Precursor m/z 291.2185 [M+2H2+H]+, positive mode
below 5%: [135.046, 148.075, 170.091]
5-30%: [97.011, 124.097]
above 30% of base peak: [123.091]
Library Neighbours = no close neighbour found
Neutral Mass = 286.1794
Candidate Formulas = C16H22N4O (+2.0 ppm), C16H30S2 (+3.6 ppm), C10H24F2N4O3 (-6.0 ppm), C15H26O5 (+6.6 ppm); 11 CHNOPSFCl formulas within 10 ppm
Formula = C16H22N4O
Rdbe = 8
Groups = amide, primary amine, secondary amine, pyridine, pyrrolidine
Smiles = NC1CN(C(=O)c2ccc3c(n2)CNCC3)CC12CCC2
Instrument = Bruker timsTOF Pro 2
Collision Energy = 40 eV
